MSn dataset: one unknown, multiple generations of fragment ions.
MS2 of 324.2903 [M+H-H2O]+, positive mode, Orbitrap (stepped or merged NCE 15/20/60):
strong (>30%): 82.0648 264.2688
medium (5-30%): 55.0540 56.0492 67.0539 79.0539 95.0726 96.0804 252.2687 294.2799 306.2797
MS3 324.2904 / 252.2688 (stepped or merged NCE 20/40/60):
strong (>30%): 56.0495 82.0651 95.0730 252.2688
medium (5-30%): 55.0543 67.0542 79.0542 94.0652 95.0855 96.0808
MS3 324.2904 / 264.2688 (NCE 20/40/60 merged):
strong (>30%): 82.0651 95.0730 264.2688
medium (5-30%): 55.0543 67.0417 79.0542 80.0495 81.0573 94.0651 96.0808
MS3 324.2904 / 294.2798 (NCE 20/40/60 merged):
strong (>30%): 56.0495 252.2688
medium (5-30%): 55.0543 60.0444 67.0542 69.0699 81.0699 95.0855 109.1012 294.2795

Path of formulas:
C20H38NO2+, minus C3H4O2 gives C17H34N+
C20H38NO2+, minus C2H4O2 gives C18H34N+
C20H38NO2+, minus CH2O gives C19H36NO+
Formula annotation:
C20H39NO3
What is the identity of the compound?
N-acetylsphingosine
Best-matching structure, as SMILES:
CCCCCCCCCCCCCC=CC(O)C(CO)NC(C)=O
